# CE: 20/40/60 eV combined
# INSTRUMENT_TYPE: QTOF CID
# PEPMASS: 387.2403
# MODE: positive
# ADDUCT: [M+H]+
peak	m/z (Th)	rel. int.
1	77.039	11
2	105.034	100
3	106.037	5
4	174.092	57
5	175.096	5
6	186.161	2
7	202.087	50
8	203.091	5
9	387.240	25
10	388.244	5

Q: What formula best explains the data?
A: C21H30N4O3
Q: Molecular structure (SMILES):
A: CC(C)NC(=O)CN1CCN(C(=O)C2CCCN2C(=O)c2ccccc2)CC1
Q: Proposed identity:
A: 2-[4-(1-benzoylpyrrolidine-2-carbonyl)piperazin-1-yl]-N-(propan-2-yl)acetamide
